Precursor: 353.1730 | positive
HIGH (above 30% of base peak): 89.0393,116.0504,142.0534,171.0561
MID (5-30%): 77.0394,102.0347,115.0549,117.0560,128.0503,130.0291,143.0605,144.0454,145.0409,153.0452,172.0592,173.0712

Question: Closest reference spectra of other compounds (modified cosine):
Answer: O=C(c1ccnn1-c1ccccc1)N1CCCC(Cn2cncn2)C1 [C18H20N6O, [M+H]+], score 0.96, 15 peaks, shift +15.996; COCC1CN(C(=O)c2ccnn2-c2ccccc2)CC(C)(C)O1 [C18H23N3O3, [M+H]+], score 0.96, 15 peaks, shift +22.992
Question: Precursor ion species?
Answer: [M+H]+
Question: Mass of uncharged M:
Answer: 352.1648
Question: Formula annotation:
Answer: C18H20N6O2
Question: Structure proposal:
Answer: COC1CN(C(=O)c2ccnn2-c2ccccc2)CC1c1cn(C)nn1
Question: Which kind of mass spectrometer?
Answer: Bruker timsTOF Pro 2
Question: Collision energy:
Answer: 60 eV
Question: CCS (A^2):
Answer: 179.1
